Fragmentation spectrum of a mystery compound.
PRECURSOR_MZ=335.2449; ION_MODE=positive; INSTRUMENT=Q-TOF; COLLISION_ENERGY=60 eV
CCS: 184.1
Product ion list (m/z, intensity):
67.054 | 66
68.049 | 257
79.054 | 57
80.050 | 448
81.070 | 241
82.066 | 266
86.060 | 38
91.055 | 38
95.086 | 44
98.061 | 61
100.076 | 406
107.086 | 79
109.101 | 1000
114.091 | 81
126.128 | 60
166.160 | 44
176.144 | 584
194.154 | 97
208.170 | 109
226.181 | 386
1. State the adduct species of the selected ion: [M+H]+
2. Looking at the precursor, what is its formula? C18H31N4O2+
3. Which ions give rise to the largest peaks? 226.181 C13H24NO2+, 176.144 C12H18N+, 109.101 C8H13+, 100.076 C5H10NO+, 82.066 C5H8N+, 81.070 C6H9+, 80.050 C5H6N+, 68.049 C4H6N+
4. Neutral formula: C18H30N4O2
5. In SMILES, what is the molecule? COC1CC(c2nnc3n2CCC3)N(CC2(O)CCC(C)CC2)C1
